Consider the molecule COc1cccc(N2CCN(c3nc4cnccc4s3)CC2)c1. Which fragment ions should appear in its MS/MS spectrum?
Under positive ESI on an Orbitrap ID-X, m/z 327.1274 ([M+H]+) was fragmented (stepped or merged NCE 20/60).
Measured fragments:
Mz:120.0444 | h:6 | assignment:C7H6NO+
Mz:137.0168 | h:8 | assignment:C6H5N2S+
Mz:148.0756 | h:25 | assignment:C9H10NO+
Mz:150.0914 | h:2 | assignment:C9H12NO+
Mz:151.0325 | h:9
Mz:164.0277 | h:17 | assignment:C7H6N3S+
Mz:178.0434 | h:19 | assignment:C8H8N3S+
Mz:327.1271 | h:100 | assignment:C17H19N4OS+
